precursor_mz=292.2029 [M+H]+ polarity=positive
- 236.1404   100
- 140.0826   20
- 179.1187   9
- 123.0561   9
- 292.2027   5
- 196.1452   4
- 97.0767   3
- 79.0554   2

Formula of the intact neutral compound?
C16H25N3O2
Formula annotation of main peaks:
236.1404 C12H18N3O2+; 196.1452 C10H18N3O+; 179.1187 C10H15N2O+; 140.0826 C6H10N3O+; 123.0561 C6H7N2O+
Give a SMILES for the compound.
n1(C(C)(C)C)nc(C)c(C(=O)NC2C=CC(CO)C2)c1C
Which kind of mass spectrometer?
Bruker timsTOF Pro 2
Collision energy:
20 eV
Collision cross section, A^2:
175.9
